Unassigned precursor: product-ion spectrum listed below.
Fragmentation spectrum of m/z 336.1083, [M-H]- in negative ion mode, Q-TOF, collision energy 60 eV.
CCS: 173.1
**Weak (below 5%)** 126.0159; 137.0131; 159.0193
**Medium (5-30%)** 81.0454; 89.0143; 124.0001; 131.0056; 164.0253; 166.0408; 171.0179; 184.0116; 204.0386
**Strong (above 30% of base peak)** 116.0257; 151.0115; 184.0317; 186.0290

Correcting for [M-H]-, the parent compound comes out at 336.1083 + 1.0073 = 337.1156 Da.
10 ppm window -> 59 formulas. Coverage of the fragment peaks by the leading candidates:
C15H14F3N5O +1.6 ppm, 100%
C12H15F4N5O2 -1.8 ppm, 95%
C11H16N9O2P -2.6 ppm, 94%
C13H19F3N3O2P -3.3 ppm, 95%
C17H15N5O3 -5.7 ppm, 89%
We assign C15H14F3N5O, which fits the MS/MS peaks best (+1.6 ppm; RDBE = 10).
Peak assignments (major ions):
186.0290 C7H3F3N3-, loss of C8H10N2O
184.0116 C7HF3N3-, loss of C8H12N2O
171.0179 C7H2F3N2-, loss of C8H11N3O
166.0408 C10H4N3-, loss of C5H9F3N2O
151.0115 C7HF2N2-, loss of C8H12FN3O
126.0159 C6H2F2N-, loss of C9H11FN4O
116.0257 C6H2N3-, loss of C9H11F3N2O
89.0143 C5HN2-, loss of C10H12F3N3O
81.0454 C4H5N2-, loss of C11H8F3N3O
Verdict: Cn1cc(C2OCCC2Nc2nc(C(F)(F)F)ccc2C#N)cn1 (formula C15H14F3N5O).
